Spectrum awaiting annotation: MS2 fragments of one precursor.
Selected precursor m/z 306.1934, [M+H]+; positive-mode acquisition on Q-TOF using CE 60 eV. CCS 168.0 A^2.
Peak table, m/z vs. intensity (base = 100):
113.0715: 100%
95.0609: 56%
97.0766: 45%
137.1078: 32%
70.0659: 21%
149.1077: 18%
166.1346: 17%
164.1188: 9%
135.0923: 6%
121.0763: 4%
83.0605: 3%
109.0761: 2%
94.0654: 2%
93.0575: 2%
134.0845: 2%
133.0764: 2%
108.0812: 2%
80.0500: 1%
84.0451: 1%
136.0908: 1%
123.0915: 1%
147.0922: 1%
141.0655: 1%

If [M+H]+ is correct, the neutral compound is 306.1934 - 1.0073 = 305.1861 Da.
11 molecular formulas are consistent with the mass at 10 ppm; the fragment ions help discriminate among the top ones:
C12H24FN5O3 -0.6 ppm, 81%
C13H28N3O3P -2.3 ppm, 81%
C15H23N5O2 +3.1 ppm, 93%
C12H27N5O2S -7.9 ppm, 81%
C10H21F2N9 -8.8 ppm, 61%
Consensus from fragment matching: C15H23N5O2 (+3.1 ppm error, RDBE 7).
How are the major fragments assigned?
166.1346 C9H16N3+, loss of C6H8N2O2
149.1077 C9H13N2+, loss of C6H11N3O2
137.1078 C8H13N2+, loss of C7H11N3O2
113.0715 C5H9N2O+, loss of C10H15N3O
97.0766 C5H9N2+, loss of C10H15N3O2
95.0609 C5H7N2+, loss of C10H17N3O2
70.0659 C4H8N+, loss of C11H16N4O2
The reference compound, Cc1cc(C2CCCN(C(=O)CN3CCCNC3=O)C2)[nH]n1, has the formula C15H23N5O2.
